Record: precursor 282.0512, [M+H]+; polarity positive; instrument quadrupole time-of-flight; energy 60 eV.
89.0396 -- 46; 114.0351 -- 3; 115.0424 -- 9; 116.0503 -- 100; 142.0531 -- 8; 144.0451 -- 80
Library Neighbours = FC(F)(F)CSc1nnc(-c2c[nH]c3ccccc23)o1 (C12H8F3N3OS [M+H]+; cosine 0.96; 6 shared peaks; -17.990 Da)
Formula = C12H9F2N3OS
Smiles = FC(F)CSc1nnc(-c2c[nH]c3ccccc23)o1
